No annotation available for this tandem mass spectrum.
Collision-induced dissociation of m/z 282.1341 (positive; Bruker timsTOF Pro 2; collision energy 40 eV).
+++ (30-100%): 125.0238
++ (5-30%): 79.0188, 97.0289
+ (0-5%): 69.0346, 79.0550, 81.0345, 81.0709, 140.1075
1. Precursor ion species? [M+H]+
2. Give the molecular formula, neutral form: C14H19NO5
3. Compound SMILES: CCC1OCCC1C(=O)N(C)Cc1ccc(C(=O)O)o1
